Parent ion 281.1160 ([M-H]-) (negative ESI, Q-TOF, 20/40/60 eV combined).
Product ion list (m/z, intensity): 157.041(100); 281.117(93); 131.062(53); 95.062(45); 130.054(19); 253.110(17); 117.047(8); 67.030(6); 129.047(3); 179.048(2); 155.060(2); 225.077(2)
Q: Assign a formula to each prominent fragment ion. 95.062 C5H7N2-, 67.030 C3H3N2-. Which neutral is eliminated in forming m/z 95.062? C9H6N4O. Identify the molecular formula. C14H14N6O. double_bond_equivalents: 11. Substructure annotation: amide, benzene ring, pyrazole. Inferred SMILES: c1cc(-n2ccnn2)ccc1NC(=O)c1cnn(CC)c1.
